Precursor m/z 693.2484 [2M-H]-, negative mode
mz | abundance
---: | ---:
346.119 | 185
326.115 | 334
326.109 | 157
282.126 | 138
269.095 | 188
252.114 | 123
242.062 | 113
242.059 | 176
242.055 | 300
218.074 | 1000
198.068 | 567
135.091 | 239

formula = C17H18FN3O4
fragments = 252.114 C15H14N3O-; 135.091 C8H11N2-
smiles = Cc1c(C(=O)Nc2cc(C(=O)O)ccc2F)cnn1C1CCOCC1
name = 4-fluoro-3-[5-methyl-1-(oxan-4-yl)-1H-pyrazole-4-amido]benzoic acid
instrument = Bruker timsTOF Pro 2
collision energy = 60 eV
ccs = 257.4
